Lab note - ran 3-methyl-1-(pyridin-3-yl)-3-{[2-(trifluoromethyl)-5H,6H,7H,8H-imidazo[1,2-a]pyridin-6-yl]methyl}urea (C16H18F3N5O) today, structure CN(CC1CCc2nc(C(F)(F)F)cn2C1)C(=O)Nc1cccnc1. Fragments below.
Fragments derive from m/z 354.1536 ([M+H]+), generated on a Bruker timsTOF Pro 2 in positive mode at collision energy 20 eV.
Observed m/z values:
354.154 859
334.148 999
314.141 163
234.121 129
214.116 28
121.041 75
Collision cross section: 173.7
